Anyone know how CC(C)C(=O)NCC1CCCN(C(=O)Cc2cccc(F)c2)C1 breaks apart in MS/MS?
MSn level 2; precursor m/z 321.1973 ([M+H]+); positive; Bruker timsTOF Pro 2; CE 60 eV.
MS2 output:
83.030  110, 96.081  33, 98.097  397, 109.046  999
Ion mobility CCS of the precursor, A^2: 175.0
